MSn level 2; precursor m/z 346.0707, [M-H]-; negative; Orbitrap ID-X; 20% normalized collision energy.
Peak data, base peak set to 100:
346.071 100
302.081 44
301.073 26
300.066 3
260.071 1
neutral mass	347.0794
precursor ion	C20H12NO5-
fragments	302.081 C19H12NO3-, 301.073 C19H11NO3-
neutral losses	CO2 (carbon dioxide) to 302.081
formula	C20H13NO5
rdbe	15
class	Benzopyrans / 1-benzopyrans
groups	lactone, phenol, aniline nitrogen, benzene ring
smiles	Nc1ccc2c(c1)C1(OC2=O)c2ccc(O)cc2Oc2cc(O)ccc21
name	6-Aminofluorescein
